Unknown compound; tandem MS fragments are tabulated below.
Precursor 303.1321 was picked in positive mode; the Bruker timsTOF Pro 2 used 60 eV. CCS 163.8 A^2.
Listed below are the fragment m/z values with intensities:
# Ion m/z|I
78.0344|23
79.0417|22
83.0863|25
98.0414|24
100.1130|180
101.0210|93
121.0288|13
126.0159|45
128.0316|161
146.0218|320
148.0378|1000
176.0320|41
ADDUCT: [M+H]+
PRECURSOR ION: C14H18F3N2O2+
FRAGMENTS: 176.0320 C7H5F3NO+, 148.0378 C6H5F3N+, 146.0218 C6H3F3N+, 100.1130 C6H14N+
FORMULA: C14H17F3N2O2
SMILES: CC1CCCN(C(=O)Cn2cc(C(F)(F)F)ccc2=O)C1
